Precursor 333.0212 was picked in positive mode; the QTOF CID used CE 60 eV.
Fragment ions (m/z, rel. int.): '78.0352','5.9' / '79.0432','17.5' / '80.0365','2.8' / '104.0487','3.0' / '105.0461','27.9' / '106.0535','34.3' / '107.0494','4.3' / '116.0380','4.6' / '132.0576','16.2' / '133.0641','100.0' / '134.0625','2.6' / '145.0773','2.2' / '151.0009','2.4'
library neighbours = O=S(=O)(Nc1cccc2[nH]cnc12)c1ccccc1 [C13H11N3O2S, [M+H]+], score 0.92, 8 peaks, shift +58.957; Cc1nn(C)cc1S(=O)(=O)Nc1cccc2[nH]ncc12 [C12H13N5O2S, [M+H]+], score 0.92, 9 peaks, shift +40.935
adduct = [M+H]+
formula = C14H9ClN4O2S
rdbe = 12
name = 2-chloro-4-cyano-N-(1H-indazol-4-yl)benzene-1-sulfonamide
smiles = N#Cc1ccc(S(=O)(=O)Nc2cccc3[nH]ncc23)c(Cl)c1
